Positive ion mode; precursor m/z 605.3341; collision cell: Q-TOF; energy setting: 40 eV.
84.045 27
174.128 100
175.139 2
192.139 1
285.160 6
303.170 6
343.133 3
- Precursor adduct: [2M+H]+
- Molecular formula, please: C17H22N2O3
- Give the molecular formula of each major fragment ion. 303.170 C17H23N2O3+, 174.128 C12H16N+, 84.045 C4H6NO+
- Record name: 5-{4-[2-(hydroxymethyl)phenyl]piperidine-1-carbonyl}pyrrolidin-2-one
- Please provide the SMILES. C1(c2ccccc2CO)CCN(C(=O)C2CCC(=O)N2)CC1
